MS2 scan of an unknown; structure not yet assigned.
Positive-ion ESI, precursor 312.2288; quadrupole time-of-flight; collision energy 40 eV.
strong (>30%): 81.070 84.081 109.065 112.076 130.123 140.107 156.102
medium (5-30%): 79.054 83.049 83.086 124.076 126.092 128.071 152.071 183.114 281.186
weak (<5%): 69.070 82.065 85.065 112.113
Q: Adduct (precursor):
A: [M+H]+
Q: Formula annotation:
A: C16H29N3O3
Q: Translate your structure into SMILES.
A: CCOCC1CCN(C(=O)NC2CCCCC2C(=O)NC)C1
